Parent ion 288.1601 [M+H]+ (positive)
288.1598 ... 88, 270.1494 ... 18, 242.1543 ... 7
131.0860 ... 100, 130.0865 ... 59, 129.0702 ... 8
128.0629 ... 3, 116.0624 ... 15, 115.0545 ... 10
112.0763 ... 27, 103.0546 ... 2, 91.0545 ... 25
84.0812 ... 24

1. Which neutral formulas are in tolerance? C14H22FNO4 (-1.6 ppm), C8H23FN5O3P (+2.0 ppm), C17H21NO3 (+2.4 ppm), C11H23F2NO5 (-5.6 ppm), C11H22N5O2P (+6.0 ppm); 16 CHNOPSFCl formulas within 10 ppm
2. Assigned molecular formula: C17H21NO3
3. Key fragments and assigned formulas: 131.0860 C10H11+, 130.0865 C6H12NO2+, 112.0763 C6H10NO+
4. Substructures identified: carboxylic acid; amide; benzene ring; piperidine
5. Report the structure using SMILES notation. c1cc2c(cc1CC(=O)N1CCCC(C(=O)O)C1)CCC2
6. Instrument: Bruker timsTOF Pro 2
7. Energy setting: 20/40/60 eV combined
8. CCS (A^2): 169.3
